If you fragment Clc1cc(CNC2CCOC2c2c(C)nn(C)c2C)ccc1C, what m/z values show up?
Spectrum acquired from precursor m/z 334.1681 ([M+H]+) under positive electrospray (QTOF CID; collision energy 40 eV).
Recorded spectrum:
103.055:7[C8H7+] 111.093:8[C6H11N2+] 123.092:4[C7H11N2+] 139.031:100[C8H8Cl+] 139.088:3[C7H11N2O+] 164.119:2[C9H14N3+] 334.171:6[C18H25ClN3O+]
CCS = 170.4
